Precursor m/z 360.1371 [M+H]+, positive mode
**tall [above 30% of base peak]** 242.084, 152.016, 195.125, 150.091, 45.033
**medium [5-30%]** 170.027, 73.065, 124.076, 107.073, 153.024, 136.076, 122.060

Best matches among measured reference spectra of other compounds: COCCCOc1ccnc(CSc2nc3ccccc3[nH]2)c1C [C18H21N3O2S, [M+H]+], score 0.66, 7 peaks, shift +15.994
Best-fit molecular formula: C18H21N3O3S
Compound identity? Rabeprazole
SMILES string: COCCCOc1ccnc(C[S+]([O-])c2nc3ccccc3[nH]2)c1C
Which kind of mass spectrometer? Orbitrap ID-X, MSn scans merged into one pseudo-MS2
Collision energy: stepped or merged NCE 15/20/40/60
